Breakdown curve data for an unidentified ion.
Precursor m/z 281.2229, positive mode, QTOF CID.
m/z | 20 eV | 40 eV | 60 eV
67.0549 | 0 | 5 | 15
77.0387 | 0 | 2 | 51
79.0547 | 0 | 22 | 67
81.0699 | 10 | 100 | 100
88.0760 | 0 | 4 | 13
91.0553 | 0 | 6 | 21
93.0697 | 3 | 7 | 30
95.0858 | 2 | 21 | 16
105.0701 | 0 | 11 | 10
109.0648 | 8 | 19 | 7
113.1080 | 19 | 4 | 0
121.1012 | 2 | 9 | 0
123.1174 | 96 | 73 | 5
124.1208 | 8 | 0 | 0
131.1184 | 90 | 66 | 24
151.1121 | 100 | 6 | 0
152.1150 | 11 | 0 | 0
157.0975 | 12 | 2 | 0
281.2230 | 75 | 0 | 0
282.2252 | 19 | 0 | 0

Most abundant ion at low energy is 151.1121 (C10H15O+); at high energy it is 81.0699 (C6H9+).
{"adduct": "[M+H]+", "fragments": "157.0975 C7H13N2O2+; 151.1121 C10H15O+; 131.1184 C6H15N2O+; 123.1174 C9H15+; 113.1080 C6H13N2+; 109.0648 C7H9O+; 105.0701 C8H9+; 95.0858 C7H11+", "formula": "C16H28N2O2", "name": "2-{4-[2,2-dimethyl-3-(2-methylprop-1-en-1-yl)cyclopropanecarbonyl]piperazin-1-yl}ethan-1-ol", "smiles": "CC(C)=CC1C(C(=O)N2CCN(CCO)CC2)C1(C)C"}
